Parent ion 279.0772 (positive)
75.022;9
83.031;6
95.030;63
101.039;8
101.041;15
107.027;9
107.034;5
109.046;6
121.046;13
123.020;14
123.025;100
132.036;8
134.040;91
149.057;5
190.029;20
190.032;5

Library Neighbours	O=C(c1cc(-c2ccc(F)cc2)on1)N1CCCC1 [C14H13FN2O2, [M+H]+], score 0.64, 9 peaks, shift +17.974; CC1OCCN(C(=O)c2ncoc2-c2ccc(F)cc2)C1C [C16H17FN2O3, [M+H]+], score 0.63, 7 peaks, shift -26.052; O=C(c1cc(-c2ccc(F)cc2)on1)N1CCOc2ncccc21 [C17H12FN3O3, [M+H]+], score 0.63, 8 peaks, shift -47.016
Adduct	[M+H]+
Formula	C13H11FN2O4
Fragments	190.032 C10H5FNO2+; 134.040 C8H5FN+; 109.046 C7H6F+; 95.030 C6H4F+; 75.022 C6H3+
Diagnostic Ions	109.046 = fluorobenzyl
Name	3-{[5-(4-fluorophenyl)-1,2-oxazol-3-yl]formamido}propanoic acid
Smiles	OC(=O)CCNC(=O)c1cc(-c2ccc(F)cc2)on1
Instrument	Bruker timsTOF Pro 2
Collision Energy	60 eV
Ccs	161.7
